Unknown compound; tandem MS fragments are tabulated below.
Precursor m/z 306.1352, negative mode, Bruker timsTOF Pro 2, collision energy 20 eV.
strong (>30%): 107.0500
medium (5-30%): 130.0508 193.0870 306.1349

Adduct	[M-H]-
Formula	C16H21NO5
Smiles	Cc1ccccc1OCCCC(=O)N1CCOCC1C(=O)O
